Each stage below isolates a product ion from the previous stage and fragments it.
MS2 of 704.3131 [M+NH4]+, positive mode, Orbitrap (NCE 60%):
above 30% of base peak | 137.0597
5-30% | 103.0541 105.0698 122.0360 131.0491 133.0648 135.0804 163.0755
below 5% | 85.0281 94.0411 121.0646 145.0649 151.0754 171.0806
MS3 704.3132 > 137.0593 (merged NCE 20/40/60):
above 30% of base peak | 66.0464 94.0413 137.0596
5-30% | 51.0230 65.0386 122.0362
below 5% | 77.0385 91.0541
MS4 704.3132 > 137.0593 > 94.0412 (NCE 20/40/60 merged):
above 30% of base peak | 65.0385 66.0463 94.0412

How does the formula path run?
C32H50NO16+ -(C24H41NO14)-> C8H9O2+ -(C2H3O)-> C6H6O+
FORMULA	C32H46O16
CLASS	Lignan glycosides
SMILES	COc1cc(CC(COC2OC(CO)C(O)C(O)C2O)C(COC2OC(CO)C(O)C(O)C2O)Cc2ccc(O)c(OC)c2)ccc1O
NAME	Secoisolariciresinol diglucoside
